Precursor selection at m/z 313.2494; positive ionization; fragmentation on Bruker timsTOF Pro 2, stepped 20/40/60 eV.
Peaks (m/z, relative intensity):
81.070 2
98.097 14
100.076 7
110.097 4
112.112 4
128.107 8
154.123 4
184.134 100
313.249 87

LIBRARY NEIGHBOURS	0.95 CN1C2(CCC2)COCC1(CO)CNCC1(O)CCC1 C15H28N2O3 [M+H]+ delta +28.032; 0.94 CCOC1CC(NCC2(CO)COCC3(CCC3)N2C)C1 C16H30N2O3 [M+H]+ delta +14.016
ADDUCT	[M+H]+
FORMULA	C17H32N2O3
FRAGMENTS	184.134 C10H18NO2+, 128.107 C7H14NO+, 98.097 C6H12N+
SMILES	COC1(C(C)NCC2(CO)COCC3(CCC3)N2C)CCC1
NAME	[6-({[1-(1-methoxycyclobutyl)ethyl]amino}methyl)-5-methyl-8-oxa-5-azaspiro[3.5]nonan-6-yl]methanol
